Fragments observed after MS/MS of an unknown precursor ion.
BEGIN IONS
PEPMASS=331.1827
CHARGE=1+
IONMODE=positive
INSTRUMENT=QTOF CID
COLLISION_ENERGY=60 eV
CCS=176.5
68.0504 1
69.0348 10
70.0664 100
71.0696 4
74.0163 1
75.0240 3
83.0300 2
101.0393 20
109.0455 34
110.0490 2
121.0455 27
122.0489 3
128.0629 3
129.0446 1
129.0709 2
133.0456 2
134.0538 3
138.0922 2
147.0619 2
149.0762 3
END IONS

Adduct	[M+H]+
Formula	C19H23FN2O2
Smiles	O=C(NCC1(c2ccc(F)cc2)CC1)C1CCCN1C(=O)C1CC1
